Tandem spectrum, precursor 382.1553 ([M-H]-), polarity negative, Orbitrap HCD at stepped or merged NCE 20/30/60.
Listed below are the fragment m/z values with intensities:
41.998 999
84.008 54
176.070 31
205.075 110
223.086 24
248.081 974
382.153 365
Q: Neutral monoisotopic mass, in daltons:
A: 383.1634
Q: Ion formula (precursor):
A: C24H20N3O2-
Q: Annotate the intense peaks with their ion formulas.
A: 248.081 C15H10N3O-; 205.075 C14H9N2-; 41.998 CNO-
Q: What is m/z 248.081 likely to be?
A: C15H10N3O-
Q: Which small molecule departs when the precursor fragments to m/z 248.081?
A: C9H10O
Q: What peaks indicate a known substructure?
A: 41.998 = cyanate
Q: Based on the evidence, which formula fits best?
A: C24H21N3O2
Q: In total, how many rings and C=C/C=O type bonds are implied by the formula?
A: 16
Q: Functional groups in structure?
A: amide, alcohol, benzene ring, pyridine
Q: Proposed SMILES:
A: O=C(NC(CO)Cc1ccccc1)c1cc(-c2ccccn2)nc2ccccc12
